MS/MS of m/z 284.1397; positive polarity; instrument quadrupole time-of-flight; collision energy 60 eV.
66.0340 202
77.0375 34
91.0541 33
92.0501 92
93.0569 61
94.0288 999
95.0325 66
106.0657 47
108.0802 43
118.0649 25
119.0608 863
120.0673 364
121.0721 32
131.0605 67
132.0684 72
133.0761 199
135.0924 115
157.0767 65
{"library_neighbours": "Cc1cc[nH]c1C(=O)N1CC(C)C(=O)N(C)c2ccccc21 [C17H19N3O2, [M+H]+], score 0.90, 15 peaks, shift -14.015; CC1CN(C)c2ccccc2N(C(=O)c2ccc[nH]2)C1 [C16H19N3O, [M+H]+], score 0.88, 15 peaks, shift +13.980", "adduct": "[M+H]+", "formula": "C16H17N3O2", "groups": "amide, lactam, benzene ring", "smiles": "CC1CN(C(=O)c2ccc[nH]2)c2ccccc2N(C)C1=O"}
